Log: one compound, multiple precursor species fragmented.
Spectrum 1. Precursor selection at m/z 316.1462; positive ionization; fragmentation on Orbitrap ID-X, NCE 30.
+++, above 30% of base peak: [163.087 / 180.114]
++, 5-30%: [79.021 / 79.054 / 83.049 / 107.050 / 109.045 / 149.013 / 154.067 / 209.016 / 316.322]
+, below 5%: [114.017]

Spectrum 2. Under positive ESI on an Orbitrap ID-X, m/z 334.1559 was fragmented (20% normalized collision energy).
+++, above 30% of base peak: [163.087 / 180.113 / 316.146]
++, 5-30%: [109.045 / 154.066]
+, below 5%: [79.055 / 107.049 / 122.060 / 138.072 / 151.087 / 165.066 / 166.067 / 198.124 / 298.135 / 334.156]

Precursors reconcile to 333.1495 from 316.1462 as [M+H-H2O]+; 333.1486 from 334.1559 as [M+H]+.
Q: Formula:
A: C17H20FN3O3
Q: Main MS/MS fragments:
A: from the [M+H]+ precursor, 316.146 C17H19FN3O2+; 180.113 C9H14N3O+; 163.087 C9H11N2O+; 154.066 C8H9FNO+; 109.045 C7H6F+
Q: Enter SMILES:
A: Cc1noc(C2CC(O)C(CNC(=O)Cc3ccc(F)cc3)C2)n1
